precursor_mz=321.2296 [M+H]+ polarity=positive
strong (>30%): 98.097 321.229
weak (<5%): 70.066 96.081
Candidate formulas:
C10H28N10S (+1.3 ppm), C16H33ClN2O2 (-2.3 ppm), C17H28N4O2 (+3.4 ppm), C17H36OS2 (+4.9 ppm), C10H25FN10O (+8.2 ppm); 12 CHNOPSFCl formulas within 10 ppm
What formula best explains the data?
C17H28N4O2
Structure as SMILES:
C1CCN(C)CC1N1CCN(C(=O)c2cc(C(C)C)on2)CC1
Instrument:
Bruker timsTOF Pro 2
Collision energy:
stepped 20/40/60 eV
